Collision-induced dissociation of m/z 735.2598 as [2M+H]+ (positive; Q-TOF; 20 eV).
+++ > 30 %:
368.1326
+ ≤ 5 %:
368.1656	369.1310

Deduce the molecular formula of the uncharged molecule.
C16H16F3N5O2
Which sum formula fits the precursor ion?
C32H33F6N10O4+
Assign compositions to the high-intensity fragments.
368.1326 C16H17F3N5O2+
